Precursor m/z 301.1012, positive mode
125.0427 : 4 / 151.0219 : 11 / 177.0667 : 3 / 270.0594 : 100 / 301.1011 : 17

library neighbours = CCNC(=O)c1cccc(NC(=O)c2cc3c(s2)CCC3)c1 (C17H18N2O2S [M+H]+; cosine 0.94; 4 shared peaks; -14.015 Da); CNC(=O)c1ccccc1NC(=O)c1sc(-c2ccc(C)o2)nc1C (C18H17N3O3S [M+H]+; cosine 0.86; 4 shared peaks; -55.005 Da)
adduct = [M+H]+
formula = C16H16N2O2S
fragments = 270.0594 C15H12NO2S+, 151.0219 C8H7OS+, 125.0427 C7H9S+
neutral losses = CH5N (methylamine) to 270.0594
groups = amide; benzene ring; thiophene
smiles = CNC(=O)c1cccc(NC(=O)c2cc3c(s2)CCC3)c1
name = N-[3-(methylcarbamoyl)phenyl]-4H,5H,6H-cyclopenta[b]thiophene-2-carboxamide
instrument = Bruker timsTOF Pro 2
collision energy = 20 eV
ccs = 177.5
